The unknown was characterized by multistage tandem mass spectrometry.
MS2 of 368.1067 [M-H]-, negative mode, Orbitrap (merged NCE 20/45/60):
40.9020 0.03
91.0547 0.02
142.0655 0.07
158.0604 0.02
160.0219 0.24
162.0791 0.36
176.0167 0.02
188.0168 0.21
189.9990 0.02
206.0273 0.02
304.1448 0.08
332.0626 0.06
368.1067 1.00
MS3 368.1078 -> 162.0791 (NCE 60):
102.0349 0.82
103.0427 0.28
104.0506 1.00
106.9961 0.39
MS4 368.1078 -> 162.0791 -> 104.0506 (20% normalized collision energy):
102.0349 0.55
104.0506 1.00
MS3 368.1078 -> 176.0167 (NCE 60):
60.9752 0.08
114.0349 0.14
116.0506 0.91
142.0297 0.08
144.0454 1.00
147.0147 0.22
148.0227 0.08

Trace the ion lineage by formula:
C19H18N3O3S- -(C10H8NO2S)-> C9H10N2O- -(C2H4NO)-> C7H6N-
C19H18N3O3S- -(C10H12N2O2)-> C9H6NOS-
{"formula": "C19H19N3O3S", "smiles": "CNC(=O)Cc1ccc(NS(=O)(=O)c2c(C)ccc3cccnc23)cc1"}
